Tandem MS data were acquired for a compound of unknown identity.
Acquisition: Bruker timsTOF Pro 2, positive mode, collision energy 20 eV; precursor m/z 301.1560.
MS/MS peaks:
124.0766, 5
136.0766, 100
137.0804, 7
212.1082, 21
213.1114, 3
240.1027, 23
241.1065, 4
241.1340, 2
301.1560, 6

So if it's [M+H]+, the molecule itself is 301.1560 - 1.0073 = 300.1487 Da.
32 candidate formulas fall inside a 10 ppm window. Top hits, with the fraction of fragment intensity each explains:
C17H20N2O3 +4.4 ppm, 92%
C12H21ClN6O +7.3 ppm, 92%
C11H21N6O2P +7.9 ppm, 94%
C10H17FN8O2 +9.6 ppm, 94%
Tied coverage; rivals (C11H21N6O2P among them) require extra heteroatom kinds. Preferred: C17H20N2O3, +4.4 ppm, RDBE 9.
Formulas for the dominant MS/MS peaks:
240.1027 C15H14NO2+, loss of C2H7NO
136.0766 C8H10NO+, loss of C9H11NO2
124.0766 C7H10NO+, loss of C10H11NO2
Explained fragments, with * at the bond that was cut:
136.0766 *Cc1c(C)cc(C)[nH]c1=O
124.0766 *c1c(C)cc(C)[nH]c1=O
Identified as COC(C(=O)NCc1c(C)cc(C)[nH]c1=O)c1ccccc1 (molecular formula C17H20N2O3).
